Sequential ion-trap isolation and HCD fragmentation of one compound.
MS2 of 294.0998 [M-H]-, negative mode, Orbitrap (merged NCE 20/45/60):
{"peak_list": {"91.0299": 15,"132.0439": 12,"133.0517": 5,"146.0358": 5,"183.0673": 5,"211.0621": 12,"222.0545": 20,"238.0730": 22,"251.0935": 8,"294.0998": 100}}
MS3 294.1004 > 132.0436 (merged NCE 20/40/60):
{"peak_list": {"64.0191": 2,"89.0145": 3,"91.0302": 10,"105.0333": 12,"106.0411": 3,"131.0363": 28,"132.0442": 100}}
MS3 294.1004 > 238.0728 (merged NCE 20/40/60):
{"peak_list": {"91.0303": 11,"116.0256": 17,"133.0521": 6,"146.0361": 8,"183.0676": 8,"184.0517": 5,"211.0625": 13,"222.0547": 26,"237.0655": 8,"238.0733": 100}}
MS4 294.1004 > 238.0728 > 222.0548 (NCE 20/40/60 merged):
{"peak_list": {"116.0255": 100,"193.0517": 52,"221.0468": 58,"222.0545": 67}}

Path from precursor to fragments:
C15H12N5O2- -(C9H8NO2)-> C6H4N4-
C15H12N5O2- -(C3H4O)-> C12H8N5O- -(H2N)-> C12H6N4O-
FORMULA: C15H13N5O2
SMILES: CC1Oc2ccc(Nc3ncnc4[nH]ccc34)cc2NC1=O
